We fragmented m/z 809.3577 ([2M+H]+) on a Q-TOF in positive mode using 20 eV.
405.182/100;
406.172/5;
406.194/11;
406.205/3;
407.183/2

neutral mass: 404.1736
formula: C24H24N2O4
fragments: 405.182 C24H25N2O4+
